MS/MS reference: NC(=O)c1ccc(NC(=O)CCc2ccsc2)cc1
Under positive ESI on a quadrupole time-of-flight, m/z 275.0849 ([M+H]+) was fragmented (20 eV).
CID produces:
94.0650 6 = C6H8N+
97.0105 13 = C5H5S+
111.0260 8 = C6H7S+
120.0448 20 = C7H6NO+
137.0714 100 = C7H9N2O+
258.0593 5 = C14H12NO2S+
275.0851 11 = C14H15N2O2S+
